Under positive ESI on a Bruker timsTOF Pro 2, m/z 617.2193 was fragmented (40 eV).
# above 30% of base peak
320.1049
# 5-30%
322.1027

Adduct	[2M+Na]+
Formula	C13H19N3O3S
